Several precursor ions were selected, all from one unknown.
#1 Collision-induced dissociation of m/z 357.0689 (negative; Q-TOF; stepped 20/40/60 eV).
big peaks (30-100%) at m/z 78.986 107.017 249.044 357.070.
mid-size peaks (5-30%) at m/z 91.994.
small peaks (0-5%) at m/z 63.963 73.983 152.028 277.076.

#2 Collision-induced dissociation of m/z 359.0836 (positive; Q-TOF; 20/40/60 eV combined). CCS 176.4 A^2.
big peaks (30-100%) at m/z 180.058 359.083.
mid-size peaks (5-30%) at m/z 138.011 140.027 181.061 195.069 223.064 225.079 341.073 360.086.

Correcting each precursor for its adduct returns 358.0762 from 357.0689 as [M-H]-; 358.0763 from 359.0836 as [M+H]+.
FORMULA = C15H19ClN2O4S
FRAGMENTS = from the [M-H]- precursor, 249.044 C12H10ClN2O2-, 107.017 C3H7O2S-, 91.994 C2H4O2S-, 78.986 CH3O2S-, 63.963 O2S-
SMILES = CC(C(=O)NC1CCCN(c2ccccc2Cl)C1=O)S(C)(=O)=O
